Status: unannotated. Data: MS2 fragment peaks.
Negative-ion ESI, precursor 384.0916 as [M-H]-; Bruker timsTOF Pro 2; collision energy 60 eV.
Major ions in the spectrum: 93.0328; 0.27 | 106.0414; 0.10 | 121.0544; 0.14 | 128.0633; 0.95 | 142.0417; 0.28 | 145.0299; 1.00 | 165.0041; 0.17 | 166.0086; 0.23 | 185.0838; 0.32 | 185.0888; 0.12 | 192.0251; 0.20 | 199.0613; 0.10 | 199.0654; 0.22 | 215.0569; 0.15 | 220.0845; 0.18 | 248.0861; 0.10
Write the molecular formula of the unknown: C20H19NO5S
Please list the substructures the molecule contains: amide; benzene ring
Candidate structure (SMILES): CN(C(=O)c1cc(=O)c2ccccc2o1)C(C)c1ccc(S(C)(=O)=O)cc1
